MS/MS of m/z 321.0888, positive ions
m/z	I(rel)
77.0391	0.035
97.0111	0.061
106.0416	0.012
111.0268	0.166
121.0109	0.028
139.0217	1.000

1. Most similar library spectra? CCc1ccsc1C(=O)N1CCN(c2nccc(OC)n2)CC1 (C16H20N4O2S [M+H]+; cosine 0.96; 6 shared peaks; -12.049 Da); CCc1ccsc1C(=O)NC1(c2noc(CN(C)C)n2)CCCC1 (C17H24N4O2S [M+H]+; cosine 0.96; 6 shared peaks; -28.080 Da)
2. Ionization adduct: [M+H]+
3. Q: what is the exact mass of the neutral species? 320.0806
4. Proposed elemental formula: C13H15F3N2O2S
5. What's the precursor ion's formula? C13H16F3N2O2S+
6. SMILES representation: CCc1ccsc1C(=O)NC1CCN(CC(F)(F)F)C1=O
7. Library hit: 3-ethyl-N-[2-oxo-1-(2,2,2-trifluoroethyl)pyrrolidin-3-yl]thiophene-2-carboxamide
8. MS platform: Bruker timsTOF Pro 2
9. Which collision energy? 40 eV
10. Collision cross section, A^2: 168.6
